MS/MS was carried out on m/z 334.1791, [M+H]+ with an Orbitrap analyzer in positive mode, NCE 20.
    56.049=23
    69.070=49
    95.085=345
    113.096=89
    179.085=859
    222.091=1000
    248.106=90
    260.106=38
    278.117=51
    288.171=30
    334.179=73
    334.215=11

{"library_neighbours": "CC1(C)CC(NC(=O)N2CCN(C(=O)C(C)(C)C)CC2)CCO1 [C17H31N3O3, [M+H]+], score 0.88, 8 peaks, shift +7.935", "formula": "C14H27N3O4S", "fragments": "222.091 C7H16N3O3S+; 179.085 C6H15N2O2S+; 95.085 C7H11+", "smiles": "CCS(=O)(=O)N1CCN(C(=O)NC2CCOC(C)(C)C2)CC1"}
